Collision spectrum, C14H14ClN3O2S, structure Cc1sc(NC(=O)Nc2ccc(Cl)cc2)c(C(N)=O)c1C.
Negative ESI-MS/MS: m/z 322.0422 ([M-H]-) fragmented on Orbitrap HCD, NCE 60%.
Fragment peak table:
s (>30%) | 135.0557	126.0376
m (5-30%) | 120.0322	41.9980 [CNO-]	108.0449
w (<5%) | 134.0114	99.0267
